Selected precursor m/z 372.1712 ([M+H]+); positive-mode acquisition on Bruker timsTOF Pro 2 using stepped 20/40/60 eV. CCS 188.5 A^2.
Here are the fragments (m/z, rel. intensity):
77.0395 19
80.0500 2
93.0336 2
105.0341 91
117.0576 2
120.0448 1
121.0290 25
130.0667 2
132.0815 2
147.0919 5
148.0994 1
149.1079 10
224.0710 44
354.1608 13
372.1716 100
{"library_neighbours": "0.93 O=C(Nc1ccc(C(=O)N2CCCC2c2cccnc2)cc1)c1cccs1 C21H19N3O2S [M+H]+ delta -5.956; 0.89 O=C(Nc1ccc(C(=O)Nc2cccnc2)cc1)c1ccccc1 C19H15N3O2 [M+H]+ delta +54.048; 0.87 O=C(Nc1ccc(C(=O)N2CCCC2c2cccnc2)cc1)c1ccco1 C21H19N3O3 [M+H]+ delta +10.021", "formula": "C23H21N3O2", "diagnostic_ions": "105.0341 = benzoyl; 77.0395 = phenyl", "smiles": "O=C(Nc1ccc(C(=O)N2CCCC2c2cccnc2)cc1)c1ccccc1"}
